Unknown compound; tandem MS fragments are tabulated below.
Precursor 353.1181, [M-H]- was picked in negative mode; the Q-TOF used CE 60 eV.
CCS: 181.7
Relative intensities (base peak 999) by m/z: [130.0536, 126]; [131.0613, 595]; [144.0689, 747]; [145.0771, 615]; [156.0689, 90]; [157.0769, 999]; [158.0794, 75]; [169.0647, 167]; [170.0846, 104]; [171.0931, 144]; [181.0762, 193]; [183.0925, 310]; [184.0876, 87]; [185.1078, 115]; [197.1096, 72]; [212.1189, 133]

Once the [M-H]- adduct is accounted for, M = 353.1181 + 1.0073 = 354.1254 Da.
How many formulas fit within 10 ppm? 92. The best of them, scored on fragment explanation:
C14H16F2N6O3 +0.5 ppm, 100%
C15H20FN4O3P -0.9 ppm, 100%
C19H19ClN4O +1.8 ppm, 98%
C18H19N4O2P +2.3 ppm, 100%
C17H15FN6O2 +3.7 ppm, 100%
Although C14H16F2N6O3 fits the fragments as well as C19H19ClN4O does, the formula is C19H19ClN4O (+1.8 ppm, RDBE 12).
Main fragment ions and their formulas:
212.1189 C13H14N3-, loss of C6H4ClNO
183.0925 C12H11N2-, loss of C7H7ClN2O
181.0762 C12H9N2-, loss of C7H9ClN2O
171.0931 C11H11N2-, loss of C8H7ClN2O
157.0769 C10H9N2-, loss of C9H9ClN2O
145.0771 C9H9N2-, loss of C10H9ClN2O
144.0689 C9H8N2-, loss of C10H10ClN2O
131.0613 C8H7N2-, loss of C11H11ClN2O
130.0536 C8H6N2-, loss of C11H12ClN2O
Pieces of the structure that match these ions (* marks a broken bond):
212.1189 *N1CCCC(c2nc3cc(C)ccc3[nH]2)C1
145.0771 *C(*)c1nc2cc(C)ccc2[nH]1
144.0689 *C(*)c1nc2cc(C)ccc2[nH]1
131.0613 *c1nc2cc(C)ccc2[nH]1
The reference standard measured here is 2-[1-(3-chloropyridine-4-carbonyl)piperidin-3-yl]-5-methyl-1H-1,3-benzodiazole, C19H19ClN4O, Cc1ccc2[nH]c(C3CCCN(C(=O)c4ccncc4Cl)C3)nc2c1.
